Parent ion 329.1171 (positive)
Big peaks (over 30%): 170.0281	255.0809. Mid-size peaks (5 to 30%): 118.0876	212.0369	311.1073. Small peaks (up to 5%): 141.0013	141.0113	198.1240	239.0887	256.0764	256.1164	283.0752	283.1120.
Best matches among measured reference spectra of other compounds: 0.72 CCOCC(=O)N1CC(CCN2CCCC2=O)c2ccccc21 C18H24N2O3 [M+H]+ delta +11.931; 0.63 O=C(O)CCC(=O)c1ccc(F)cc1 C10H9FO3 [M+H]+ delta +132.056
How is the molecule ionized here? [M+H]+
Proposed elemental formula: C14H20N2O5S
Suggested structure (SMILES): CCOC(=O)C(C)NC(=O)CCNS(=O)(=O)c1ccccc1
Which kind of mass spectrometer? Bruker timsTOF Pro 2
Which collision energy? 20 eV
Collision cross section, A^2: 173.2
